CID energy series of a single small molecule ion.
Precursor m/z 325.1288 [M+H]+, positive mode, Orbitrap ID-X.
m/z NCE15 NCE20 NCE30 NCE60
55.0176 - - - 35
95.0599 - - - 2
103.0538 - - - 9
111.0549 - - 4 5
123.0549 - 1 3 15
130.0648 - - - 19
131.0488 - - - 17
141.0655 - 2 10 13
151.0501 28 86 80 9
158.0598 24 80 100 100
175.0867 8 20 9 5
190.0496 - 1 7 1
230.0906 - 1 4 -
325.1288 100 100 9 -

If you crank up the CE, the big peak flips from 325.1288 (C17H17N4O3+) to 158.0598 (C10H8NO+).
1. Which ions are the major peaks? 175.0867 C10H11N2O+; 158.0598 C10H8NO+; 151.0501 C7H7N2O2+; 130.0648 C9H8N+; 123.0549 C6H7N2O+; 55.0176 C3H3O+
2. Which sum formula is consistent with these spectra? C17H16N4O3
3. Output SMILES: c1(-c2ccoc2)ccc(CNC(=O)Cn2cnc(C)cc2=O)cn1
